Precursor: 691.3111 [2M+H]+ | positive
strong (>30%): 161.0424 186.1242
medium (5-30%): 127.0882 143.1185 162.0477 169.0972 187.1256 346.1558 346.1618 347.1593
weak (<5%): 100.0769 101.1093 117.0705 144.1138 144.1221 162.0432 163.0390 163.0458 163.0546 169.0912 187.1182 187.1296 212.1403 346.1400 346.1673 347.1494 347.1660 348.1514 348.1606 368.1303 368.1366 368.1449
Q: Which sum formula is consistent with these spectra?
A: C18H23N3O2S
Q: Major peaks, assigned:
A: 186.1242 C8H16N3O2+; 169.0972 C8H13N2O2+; 161.0424 C10H9S+; 143.1185 C7H15N2O+; 127.0882 C6H11N2O+
Q: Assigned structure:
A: CC(=O)N1CCCN(C(=O)NC(C)c2csc3ccccc23)CC1
Q: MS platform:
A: Bruker timsTOF Pro 2
Q: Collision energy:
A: stepped 20/40/60 eV
Q: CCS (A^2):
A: 249.2
